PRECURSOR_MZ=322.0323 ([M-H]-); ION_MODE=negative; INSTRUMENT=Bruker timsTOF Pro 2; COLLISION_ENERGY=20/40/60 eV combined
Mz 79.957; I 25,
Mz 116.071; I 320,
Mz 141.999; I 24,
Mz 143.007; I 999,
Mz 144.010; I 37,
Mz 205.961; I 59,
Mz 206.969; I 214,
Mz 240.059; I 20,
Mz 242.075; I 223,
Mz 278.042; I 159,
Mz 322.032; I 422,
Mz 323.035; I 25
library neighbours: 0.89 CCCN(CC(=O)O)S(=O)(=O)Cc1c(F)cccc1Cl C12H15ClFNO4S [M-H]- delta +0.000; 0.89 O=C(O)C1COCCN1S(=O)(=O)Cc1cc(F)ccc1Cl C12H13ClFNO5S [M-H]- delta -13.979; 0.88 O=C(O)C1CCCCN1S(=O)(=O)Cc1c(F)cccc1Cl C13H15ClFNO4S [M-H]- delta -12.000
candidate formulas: C12H15ClFNO4S (+0.4 ppm), C12H13Cl2F2N3O (-2.5 ppm), C10H14FN3O4S2 (-4.3 ppm), C18H10FNO2S (-6.4 ppm); 88 CHNOPSFCl formulas within 10 ppm
formula: C12H15ClFNO4S
fragments: 278.042 C11H14ClFNO2S-; 206.969 C7H5ClFO2S-; 205.961 C7H4ClFO2S-; 143.007 C7H5ClF-; 116.071 C5H10NO2-
neutral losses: CO2 (carbon dioxide) to 278.042
rdbe: 5
smiles: CCCN(CC(=O)O)S(=O)(=O)Cc1cc(F)ccc1Cl
